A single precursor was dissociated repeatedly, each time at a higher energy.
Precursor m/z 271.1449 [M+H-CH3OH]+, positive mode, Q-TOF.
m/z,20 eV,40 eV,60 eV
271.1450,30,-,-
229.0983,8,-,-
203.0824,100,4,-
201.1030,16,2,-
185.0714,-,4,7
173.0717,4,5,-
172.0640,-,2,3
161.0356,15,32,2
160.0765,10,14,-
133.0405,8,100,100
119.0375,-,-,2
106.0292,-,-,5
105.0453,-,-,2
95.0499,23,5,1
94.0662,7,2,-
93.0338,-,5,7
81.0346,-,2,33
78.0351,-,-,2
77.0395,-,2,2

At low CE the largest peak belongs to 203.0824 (C11H11N2O2+); by high CE, 133.0405 (C7H5N2O+) is largest.
Question: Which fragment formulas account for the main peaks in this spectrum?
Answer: 203.0824 C11H11N2O2+, 201.1030 C12H13N2O+, 161.0356 C8H5N2O2+, 133.0405 C7H5N2O+, 95.0499 C6H7O+, 81.0346 C5H5O+
Question: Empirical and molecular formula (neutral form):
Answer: C17H22N2O3
Question: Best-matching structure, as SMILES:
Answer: COC(C)(c1nc(-c2ccc(OC(C)C)cc2)no1)C1CC1
Question: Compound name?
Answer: 5-(1-cyclopropyl-1-methoxyethyl)-3-[4-(propan-2-yloxy)phenyl]-1,2,4-oxadiazole
